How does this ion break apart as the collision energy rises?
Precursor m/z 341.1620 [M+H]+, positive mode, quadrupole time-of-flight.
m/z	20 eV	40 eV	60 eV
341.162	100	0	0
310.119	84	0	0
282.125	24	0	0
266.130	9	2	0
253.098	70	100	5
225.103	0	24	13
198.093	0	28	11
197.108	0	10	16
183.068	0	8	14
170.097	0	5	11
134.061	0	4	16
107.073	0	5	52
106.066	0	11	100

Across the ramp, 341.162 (C18H21N4O3+) is the base peak at the low end and 106.066 (C7H8N+) at the high end.
Peak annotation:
310.119 C17H16N3O3+; 282.125 C16H16N3O2+; 253.098 C15H13N2O2+; 225.103 C14H13N2O+; 197.108 C13H13N2+; 134.061 C8H8NO+; 107.073 C7H9N+; 106.066 C7H8N+
From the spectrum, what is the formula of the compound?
C18H20N4O3
Compound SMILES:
CNC(=O)CNC(=O)c1cccc(NC(=O)Cc2ccc(C)nc2)c1
